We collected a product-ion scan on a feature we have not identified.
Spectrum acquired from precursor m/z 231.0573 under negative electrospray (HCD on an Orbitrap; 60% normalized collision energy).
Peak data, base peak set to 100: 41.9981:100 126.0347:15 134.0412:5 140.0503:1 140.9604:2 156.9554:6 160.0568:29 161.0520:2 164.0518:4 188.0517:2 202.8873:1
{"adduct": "[M-H]-", "formula": "C12H9FN2O2", "smiles": "O=C1CC(c2c[nH]c3ccc(F)cc23)C(=O)N1"}
